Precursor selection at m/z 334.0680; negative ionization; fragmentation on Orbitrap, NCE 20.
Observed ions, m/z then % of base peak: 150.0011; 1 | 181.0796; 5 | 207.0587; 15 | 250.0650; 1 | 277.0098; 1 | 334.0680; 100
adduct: [M-H]-
neutral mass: 335.0762
candidate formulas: C10H9F4N7O2 (-0.3 ppm), C8H20ClFN5O2PS (+1.5 ppm), C10H17F3NO6P (+2.1 ppm), C15H17N3O2S2 (-2.8 ppm), C23H13NS (-4.8 ppm); 42 CHNOPSFCl formulas within 5 ppm
formula: C15H17N3O2S2
smiles: CCN1CCc2c(sc(NC(=O)c3cccs3)c2C(N)=O)C1
